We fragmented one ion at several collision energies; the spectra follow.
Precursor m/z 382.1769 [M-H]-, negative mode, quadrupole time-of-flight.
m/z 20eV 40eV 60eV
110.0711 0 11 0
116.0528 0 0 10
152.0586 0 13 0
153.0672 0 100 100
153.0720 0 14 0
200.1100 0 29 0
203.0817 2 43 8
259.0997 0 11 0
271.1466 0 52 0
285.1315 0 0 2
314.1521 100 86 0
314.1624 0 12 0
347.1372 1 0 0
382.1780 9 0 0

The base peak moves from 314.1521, C17H20N3O3-, at the lowest energy to 153.0672, C7H9N2O2-, at the highest.
formula: C21H25N3O4
smiles: CCNC(=O)c1cccc(CNC(=O)C2CCCCN2C(=O)c2ccco2)c1
